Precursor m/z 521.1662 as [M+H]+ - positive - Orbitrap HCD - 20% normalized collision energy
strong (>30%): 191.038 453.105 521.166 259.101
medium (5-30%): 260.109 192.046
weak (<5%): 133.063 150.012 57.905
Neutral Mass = 520.1603
Candidate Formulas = C18H27F2N8O4PS (+1.5 ppm), C19H29F5N4O3S2 (-2.3 ppm), C27H28N4O3S2 (-2.6 ppm), C30H30ClO4P (+3.7 ppm), C15H33Cl2F3N6O4S (-4.6 ppm); 257 CHNOPSFCl formulas within 5 ppm
Formula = C27H28N4O3S2
Fragments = 453.105 C22H21N4O3S2+; 259.101 C13H15N4S+; 192.046 C8H8N4S+; 191.038 C8H7N4S+
Smiles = Cc1cc(OCc2nnc(SC3CCCC3)n2-c2cccnc2)ccc1-c1ccc(S(C)(=O)=O)cc1
